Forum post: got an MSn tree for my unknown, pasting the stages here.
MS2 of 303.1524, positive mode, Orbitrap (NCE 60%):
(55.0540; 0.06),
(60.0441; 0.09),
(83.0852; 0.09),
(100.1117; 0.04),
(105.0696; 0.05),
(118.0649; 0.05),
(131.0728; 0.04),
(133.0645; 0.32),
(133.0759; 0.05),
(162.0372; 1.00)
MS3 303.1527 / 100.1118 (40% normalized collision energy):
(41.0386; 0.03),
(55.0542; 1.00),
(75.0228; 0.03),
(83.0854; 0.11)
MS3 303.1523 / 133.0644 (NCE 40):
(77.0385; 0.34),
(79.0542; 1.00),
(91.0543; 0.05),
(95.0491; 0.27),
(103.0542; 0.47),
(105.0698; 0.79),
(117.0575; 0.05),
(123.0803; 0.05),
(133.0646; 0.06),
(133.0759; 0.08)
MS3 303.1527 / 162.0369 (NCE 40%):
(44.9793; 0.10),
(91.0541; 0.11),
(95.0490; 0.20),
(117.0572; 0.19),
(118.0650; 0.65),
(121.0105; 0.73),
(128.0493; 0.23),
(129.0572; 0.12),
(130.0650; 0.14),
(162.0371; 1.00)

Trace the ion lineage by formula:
C17H23N2OS+, minus C11H9NOS gives C6H14N+
C17H23N2OS+, minus C8H15NO gives C9H8NS+
Q: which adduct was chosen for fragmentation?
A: [M+H]+
Q: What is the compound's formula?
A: C17H22N2OS
Q: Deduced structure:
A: Cn1cc(SCC(=O)NC2CCCCC2)c2ccccc21
